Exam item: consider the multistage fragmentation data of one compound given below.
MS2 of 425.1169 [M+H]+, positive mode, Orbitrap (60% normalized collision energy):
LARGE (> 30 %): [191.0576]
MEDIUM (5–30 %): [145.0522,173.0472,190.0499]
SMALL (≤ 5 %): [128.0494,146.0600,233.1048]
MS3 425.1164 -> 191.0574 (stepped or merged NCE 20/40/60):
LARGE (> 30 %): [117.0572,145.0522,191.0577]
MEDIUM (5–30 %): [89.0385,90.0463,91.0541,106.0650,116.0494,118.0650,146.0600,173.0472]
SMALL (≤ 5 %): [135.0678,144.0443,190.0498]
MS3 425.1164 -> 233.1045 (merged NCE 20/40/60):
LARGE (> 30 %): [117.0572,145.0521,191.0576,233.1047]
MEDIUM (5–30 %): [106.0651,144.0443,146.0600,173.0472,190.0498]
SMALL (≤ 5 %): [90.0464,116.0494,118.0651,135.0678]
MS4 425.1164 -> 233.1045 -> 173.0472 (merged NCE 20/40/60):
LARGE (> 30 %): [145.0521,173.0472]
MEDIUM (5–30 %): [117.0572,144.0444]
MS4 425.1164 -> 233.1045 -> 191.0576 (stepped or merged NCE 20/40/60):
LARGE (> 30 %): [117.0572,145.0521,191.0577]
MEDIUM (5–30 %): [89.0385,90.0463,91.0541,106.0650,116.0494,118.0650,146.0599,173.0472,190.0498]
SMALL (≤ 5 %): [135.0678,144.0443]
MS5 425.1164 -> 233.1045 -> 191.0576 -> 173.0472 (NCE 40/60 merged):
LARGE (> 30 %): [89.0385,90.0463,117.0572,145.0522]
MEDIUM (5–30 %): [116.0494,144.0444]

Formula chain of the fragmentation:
C22H21N2O5S+ -(C12H12NO2S)-> C10H9NO3+
C22H21N2O5S+ -(C9H6NO2S)-> C13H15NO3+ -(C3H8O)-> C10H7NO2+
C22H21N2O5S+ -(C9H6NO2S)-> C13H15NO3+ -(C3H6)-> C10H9NO3+ -(H2O)-> C10H7NO2+
Which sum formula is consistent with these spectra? C22H20N2O5S
Structural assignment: Cc1oc2ccc(NS(=O)(=O)c3cccc4cccnc34)cc2c1C(=O)OC(C)C
